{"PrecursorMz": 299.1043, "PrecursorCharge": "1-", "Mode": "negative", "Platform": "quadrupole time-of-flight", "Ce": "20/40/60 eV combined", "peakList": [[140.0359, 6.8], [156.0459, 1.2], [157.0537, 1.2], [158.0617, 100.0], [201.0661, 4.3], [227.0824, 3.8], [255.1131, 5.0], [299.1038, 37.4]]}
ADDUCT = [M-H]-
CANDIDATE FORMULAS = C10H22Cl2N4O2 (-1.3 ppm), C16H16N2O4 (+1.9 ppm), C9H13F5N6 (-2.0 ppm), C10H17N6O3P (+5.3 ppm), C10H18F2N2O6 (-5.7 ppm); 42 CHNOPSFCl formulas within 10 ppm
FORMULA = C16H16N2O4
FRAGMENTS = 255.1131 C15H15N2O2-, 227.0824 C13H11N2O2-, 201.0661 C11H9N2O2-, 158.0617 C10H8NO-, 140.0359 C6H6NO3-
NAME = (1r,3r)-3-(4-methyl-1-oxo-1,2-dihydroisoquinoline-3-amido)cyclobutane-1-carboxylic acid
SMILES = Cc1c(C(=O)NC2CC(C(=O)O)C2)[nH]c(=O)c2ccccc12
